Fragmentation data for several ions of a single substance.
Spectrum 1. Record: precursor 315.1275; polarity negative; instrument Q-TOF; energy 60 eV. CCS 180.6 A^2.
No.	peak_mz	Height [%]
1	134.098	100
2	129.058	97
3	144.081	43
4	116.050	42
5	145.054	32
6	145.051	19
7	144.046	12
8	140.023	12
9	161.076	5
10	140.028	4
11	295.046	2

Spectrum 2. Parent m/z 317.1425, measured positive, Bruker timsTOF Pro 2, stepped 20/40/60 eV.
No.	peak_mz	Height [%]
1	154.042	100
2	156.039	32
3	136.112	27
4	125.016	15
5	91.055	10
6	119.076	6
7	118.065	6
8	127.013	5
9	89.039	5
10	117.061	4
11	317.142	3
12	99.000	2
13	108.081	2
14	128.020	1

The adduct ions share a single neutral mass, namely 316.1348 from 315.1275 as [M-H]-; 316.1352 from 317.1425 as [M+H]+.
1. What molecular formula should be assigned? C18H21ClN2O
2. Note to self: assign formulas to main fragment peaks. from the [M-H]- precursor, 144.081 C10H10N-, 144.046 C9H6NO-, 134.098 C9H12N-, 129.058 C9H7N-, 116.050 C8H6N-
3. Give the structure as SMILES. O=C(CNc1cccc(Cl)c1C)Nc1c(C)cccc1CC
